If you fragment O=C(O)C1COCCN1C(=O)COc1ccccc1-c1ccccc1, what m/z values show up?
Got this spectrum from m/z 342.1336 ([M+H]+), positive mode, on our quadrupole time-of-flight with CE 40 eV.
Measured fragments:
> 30 %: 155.0862 165.0707. 5–30 %: 86.0610 116.0715 153.0709 154.0776 183.0812. ≤ 5 %: 127.0634.
Collision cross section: 177.5
